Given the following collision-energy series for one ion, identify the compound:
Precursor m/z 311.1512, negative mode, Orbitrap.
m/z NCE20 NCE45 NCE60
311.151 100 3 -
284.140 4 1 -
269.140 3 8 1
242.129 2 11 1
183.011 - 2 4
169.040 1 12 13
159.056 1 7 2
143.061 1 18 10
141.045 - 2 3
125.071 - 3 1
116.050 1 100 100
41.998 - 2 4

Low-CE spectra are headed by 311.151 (C17H19N4O2-); high-CE spectra are headed by 116.050 (C8H6N-).
1. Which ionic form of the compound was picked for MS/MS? [M-H]-
2. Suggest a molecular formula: C17H20N4O2
3. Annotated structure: CC(=O)N1CCC(NC(=O)c2ccccc2-c2cn[nH]c2)CC1
4. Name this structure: N-(1-acetylpiperidin-4-yl)-2-(1H-pyrazol-4-yl)benzamide
